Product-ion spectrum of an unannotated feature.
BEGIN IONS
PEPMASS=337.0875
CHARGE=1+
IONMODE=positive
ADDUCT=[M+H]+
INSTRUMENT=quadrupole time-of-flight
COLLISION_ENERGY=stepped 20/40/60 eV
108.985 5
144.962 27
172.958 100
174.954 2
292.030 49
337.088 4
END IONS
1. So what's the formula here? C17H18Cl2N2O
2. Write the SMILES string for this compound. Clc1ccc(Cl)c(C(=O)NCC(c2ccccc2)N(C)C)c1
